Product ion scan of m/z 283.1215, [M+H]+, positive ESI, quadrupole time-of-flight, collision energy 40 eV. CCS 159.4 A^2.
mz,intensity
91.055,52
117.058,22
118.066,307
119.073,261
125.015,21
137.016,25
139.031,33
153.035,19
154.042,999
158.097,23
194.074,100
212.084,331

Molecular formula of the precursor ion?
C14H20ClN2O2+
Which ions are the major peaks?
212.084 C11H15ClNO+; 194.074 C11H13ClN+; 154.042 C8H9ClN+; 139.031 C8H8Cl+; 119.073 C8H9N+; 118.066 C8H8N+; 91.055 C7H7+
Q: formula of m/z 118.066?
C8H8N+
Interpret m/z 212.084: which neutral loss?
C3H5NO
Diagnostic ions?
125.015 = chlorobenzyl; 91.055 = benzyl/tropylium
What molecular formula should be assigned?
C14H19ClN2O2
Annotated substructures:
amide; primary amine; benzene ring; morpholine; aryl chloride
2D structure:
c1(C2CN(C(=O)C(C)N)C(C)CO2)ccccc1Cl
